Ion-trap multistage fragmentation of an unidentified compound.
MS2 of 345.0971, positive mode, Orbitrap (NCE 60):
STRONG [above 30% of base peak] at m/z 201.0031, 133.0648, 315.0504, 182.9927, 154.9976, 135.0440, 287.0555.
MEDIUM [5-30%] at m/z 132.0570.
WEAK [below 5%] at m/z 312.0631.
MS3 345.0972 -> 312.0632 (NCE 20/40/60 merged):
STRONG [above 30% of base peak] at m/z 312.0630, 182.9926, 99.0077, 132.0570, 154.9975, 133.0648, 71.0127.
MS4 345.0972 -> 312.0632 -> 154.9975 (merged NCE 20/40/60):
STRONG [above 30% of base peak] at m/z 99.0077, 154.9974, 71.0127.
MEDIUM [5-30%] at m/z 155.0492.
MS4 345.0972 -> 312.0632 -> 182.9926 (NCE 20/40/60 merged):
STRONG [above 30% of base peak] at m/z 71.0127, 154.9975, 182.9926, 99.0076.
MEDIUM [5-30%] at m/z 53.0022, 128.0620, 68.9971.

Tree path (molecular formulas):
C18H17O7+ -(CH5O)-> C17H12O6+
Question: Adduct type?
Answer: [M+H]+
Question: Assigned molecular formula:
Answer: C18H16O7
Question: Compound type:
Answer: O-methylated flavonoids
Question: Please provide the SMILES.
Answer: COc1ccc(-c2cc(=O)c3c(O)c(OC)c(O)c(OC)c3o2)cc1
Question: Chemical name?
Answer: Nevadensin
